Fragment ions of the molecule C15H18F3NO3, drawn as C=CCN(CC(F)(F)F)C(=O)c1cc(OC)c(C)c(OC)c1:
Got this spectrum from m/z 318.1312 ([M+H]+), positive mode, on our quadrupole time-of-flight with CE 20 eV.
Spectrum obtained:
146.0414 2 C6H6F2NO+
151.0757 6 C9H11O2+
165.0914 3
166.0479 28 C6H7F3NO+
178.0993 3
179.0707 68 C10H11O3+
193.1232 13
219.1016 8 C13H15O3+
318.1318 100 C15H19F3NO3+
Ion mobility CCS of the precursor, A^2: 168.4
